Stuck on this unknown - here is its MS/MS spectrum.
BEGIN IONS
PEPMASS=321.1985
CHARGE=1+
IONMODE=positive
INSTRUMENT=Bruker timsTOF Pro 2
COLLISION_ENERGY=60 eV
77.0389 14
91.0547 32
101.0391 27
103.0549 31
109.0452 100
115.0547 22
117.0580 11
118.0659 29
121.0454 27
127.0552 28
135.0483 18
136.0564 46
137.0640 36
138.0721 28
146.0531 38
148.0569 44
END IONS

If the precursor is [M+H]+, then M = 321.1985 - 1.0073 = 320.1912 Da.
A 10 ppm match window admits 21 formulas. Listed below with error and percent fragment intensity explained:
C11H25FN8S +1.7 ppm, 42%
C18H25FN2O2 +3.8 ppm, 100%
C13H23F3N6 -7.5 ppm, 52%
C11H22F2N8O +8.6 ppm, 60%
C23H25F -8.8 ppm, 60%
Peak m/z 136.0564 is consistent with C8H7FN+, a subformula of C18H25FN2O2 but not of C23H25F.
Fragment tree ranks C18H25FN2O2 first (+3.8 ppm, RDBE 7).
Product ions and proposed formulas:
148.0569 C9H7FN+, loss of C9H19NO2
146.0531 C10H7F+, loss of C8H19N2O2
137.0640 C8H8FN+, loss of C10H18NO2
136.0564 C8H7FN+, loss of C10H19NO2
127.0552 C7H8FO+, loss of C11H18N2O
109.0452 C7H6F+, loss of C11H20N2O2; fluorobenzyl
91.0547 C7H7+, loss of C11H19FN2O2; benzyl/tropylium
Structural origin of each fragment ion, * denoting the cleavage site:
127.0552 *OC(*)c1cccc(F)c1
109.0452 *C(*)c1cccc(F)c1
In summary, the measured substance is C1(CC)(CNC(=O)N2CCOC(c3cccc(F)c3)C2)CCC1, of composition C18H25FN2O2.
